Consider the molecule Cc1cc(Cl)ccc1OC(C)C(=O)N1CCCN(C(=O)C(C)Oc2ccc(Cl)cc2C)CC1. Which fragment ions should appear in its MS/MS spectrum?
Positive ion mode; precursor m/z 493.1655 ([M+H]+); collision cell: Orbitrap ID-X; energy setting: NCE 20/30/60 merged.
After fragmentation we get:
strong (>30%): 83.0727 112.0754 155.1178 169.0414 209.1286 211.1444 351.1468
medium (5-30%): 82.0648 84.0805 297.1367 323.1523 493.1651
